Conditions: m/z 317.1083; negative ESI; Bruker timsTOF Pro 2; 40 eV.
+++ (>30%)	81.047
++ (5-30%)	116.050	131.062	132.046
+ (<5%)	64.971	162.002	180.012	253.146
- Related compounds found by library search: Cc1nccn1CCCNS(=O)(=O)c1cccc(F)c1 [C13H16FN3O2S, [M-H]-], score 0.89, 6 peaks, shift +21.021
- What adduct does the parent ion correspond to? [M-H]-
- What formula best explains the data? C15H18N4O2S
- Give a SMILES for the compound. Cc1cc(C#N)ccc1S(=O)(=O)NCCCn1ccnc1C
